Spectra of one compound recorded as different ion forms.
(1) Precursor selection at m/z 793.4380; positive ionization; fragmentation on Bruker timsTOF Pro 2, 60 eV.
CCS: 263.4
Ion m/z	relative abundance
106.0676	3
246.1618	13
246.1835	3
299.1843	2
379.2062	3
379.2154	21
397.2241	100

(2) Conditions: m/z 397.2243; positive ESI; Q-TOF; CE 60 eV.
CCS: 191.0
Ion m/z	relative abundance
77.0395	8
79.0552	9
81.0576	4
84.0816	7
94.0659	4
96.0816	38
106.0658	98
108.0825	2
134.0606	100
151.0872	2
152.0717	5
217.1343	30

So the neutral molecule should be 396.2154 from 793.4380 as [2M+H]+, 396.2170 from 397.2243 as [M+H]+.
What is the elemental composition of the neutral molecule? C22H28N4O3
What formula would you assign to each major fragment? from the [2M+H]+ precursor, 397.2241 C22H29N4O3+, 246.1618 C14H20N3O+
Give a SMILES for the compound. C(C(=O)NCC1(O)CCN(C(=O)Cc2cnccc2C)CC1)c1cnccc1C
